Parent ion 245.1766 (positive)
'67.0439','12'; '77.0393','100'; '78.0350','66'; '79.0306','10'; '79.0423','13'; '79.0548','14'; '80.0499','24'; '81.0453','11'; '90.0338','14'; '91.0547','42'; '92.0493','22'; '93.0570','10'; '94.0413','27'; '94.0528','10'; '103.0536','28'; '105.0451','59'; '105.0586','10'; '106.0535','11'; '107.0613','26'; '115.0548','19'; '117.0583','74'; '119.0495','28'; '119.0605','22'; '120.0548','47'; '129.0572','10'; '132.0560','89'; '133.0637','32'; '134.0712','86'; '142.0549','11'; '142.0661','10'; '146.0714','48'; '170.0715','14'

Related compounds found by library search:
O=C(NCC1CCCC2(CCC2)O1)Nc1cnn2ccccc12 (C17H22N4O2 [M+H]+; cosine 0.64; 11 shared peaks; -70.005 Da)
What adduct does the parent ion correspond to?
[M+H]+
Neutral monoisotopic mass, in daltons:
244.1688
Provide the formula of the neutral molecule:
C14H20N4
Give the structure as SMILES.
C=C(C)CNCc1cnc2c(cnn2C(C)C)c1
Instrument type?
Bruker timsTOF Pro 2
Which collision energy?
60 eV
Collision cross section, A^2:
161.6
